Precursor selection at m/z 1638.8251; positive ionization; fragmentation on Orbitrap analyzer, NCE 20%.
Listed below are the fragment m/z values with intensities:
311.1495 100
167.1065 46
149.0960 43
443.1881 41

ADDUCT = [M+NH4]+
FORMULA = C78H124O35
FRAGMENTS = 167.1065 C10H15O2+; 149.0960 C10H13O+
SMILES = C=CC(C)(O)CCC=C(C)C(=O)OC1C(O)C(CO)OC(OC(=O)C23CCC(C)(C)CC2C2=CCC4C5(C)CCC(OC6OC(COC7OCC(O)C(O)C7OC7OCC(O)C(O)C7O)C(O)C(O)C6O)C(C)(C)C5CCC4(C)C2(C)CC3)C1OC1OC(C)C(OC2OCC(O)C(OC3OCC(O)C(O)C3O)C2O)C(O)C1O
REPORTED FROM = Gleditsia sinensis
